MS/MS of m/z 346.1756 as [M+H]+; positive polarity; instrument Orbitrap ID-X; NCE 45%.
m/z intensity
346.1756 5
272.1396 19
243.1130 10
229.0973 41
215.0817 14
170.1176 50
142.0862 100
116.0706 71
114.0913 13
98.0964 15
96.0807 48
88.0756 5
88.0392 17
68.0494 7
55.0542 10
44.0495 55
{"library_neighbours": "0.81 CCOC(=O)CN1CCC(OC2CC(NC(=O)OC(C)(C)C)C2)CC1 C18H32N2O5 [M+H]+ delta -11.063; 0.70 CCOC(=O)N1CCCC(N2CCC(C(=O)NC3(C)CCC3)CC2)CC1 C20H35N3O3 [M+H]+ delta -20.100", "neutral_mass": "345.1689", "candidate_formulas": "C18H23N3O4 (-1.5 ppm), C10H25ClFN7O3 (-2.4 ppm), C11H20FN9O3 (+2.9 ppm), C17H26F2NO2P (+4.1 ppm), C11H28FN5O2S2 (+4.3 ppm); 24 CHNOPSFCl formulas within 5 ppm", "formula": "C18H23N3O4", "fragments": "142.0862 C7H12NO2+, 116.0706 C5H10NO2+, 44.0495 C2H6N+", "smiles": "CCOC(=O)CN1CCC(N2CC(=O)N(c3ccccc3)C2=O)CC1"}
